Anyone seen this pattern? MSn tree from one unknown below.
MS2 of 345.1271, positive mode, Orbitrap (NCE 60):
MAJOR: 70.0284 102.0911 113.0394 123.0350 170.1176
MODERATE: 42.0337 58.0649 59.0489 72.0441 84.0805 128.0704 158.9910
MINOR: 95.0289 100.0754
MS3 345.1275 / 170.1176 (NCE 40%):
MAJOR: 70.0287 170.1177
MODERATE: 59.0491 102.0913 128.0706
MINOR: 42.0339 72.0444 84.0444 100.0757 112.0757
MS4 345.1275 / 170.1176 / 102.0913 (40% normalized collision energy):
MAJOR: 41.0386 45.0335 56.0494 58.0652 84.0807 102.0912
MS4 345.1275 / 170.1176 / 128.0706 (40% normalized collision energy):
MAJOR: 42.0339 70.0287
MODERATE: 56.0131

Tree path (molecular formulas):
C15H22FN2O4S+, minus C6H6FNO2S gives C9H16NO2+, minus C4H4O gives C5H12NO+
C15H22FN2O4S+, minus C6H6FNO2S gives C9H16NO2+, minus C3H6 gives C6H10NO2+
Adduct: [M+H]+
Formula: C15H21FN2O4S
Smiles: CC1CN(C(=O)CCCNS(=O)(=O)c2ccc(F)cc2)CCO1
